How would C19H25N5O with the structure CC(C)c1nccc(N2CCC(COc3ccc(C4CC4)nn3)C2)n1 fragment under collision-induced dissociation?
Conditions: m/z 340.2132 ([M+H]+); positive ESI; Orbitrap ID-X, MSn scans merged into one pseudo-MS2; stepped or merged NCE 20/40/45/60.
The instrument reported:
Mass	norm. int.	label
340.2128	1000	C19H26N5O+
204.1494	922	C12H18N3+
188.1181	70	C11H14N3+
176.1181	639	C10H14N3+
150.1024	774	C8H12N3+
121.0759	146	C7H9N2+
79.0289	477	C4H3N2+
52.0181	173
